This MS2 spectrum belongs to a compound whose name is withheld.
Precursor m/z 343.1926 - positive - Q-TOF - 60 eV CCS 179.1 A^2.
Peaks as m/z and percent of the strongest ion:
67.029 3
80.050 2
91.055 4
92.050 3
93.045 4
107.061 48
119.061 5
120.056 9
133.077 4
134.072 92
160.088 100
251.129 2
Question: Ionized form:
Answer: [M+H]+
Question: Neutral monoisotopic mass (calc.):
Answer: 342.1844
Question: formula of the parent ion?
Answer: C22H23N4+
Question: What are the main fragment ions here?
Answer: 160.088 C9H10N3+; 134.072 C7H8N3+; 91.055 C7H7+
Question: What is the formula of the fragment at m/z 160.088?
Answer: C9H10N3+
Question: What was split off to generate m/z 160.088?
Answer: C13H13N
Question: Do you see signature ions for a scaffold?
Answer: 91.055 = benzyl/tropylium
Question: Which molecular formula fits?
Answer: C22H22N4
Question: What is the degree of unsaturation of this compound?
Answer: 14
Question: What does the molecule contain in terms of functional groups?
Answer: aniline nitrogen; benzene ring; imidazole; pyrimidine
Question: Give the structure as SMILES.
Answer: Cc1cc(C)n2cc(CNc3ccccc3Cc3ccccc3)nc2n1
